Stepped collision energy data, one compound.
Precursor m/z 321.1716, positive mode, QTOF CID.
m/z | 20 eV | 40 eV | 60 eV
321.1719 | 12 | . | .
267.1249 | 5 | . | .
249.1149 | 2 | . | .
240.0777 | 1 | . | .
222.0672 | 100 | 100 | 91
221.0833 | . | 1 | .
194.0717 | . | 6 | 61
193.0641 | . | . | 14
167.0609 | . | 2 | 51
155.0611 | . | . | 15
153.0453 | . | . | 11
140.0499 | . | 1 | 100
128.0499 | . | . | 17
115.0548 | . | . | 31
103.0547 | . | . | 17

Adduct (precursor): [M+H]+
Elemental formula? C19H20N4O
Report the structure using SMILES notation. CCN(CC1CC1)C(=O)c1cnn2c(-c3ccccc3)ccnc12
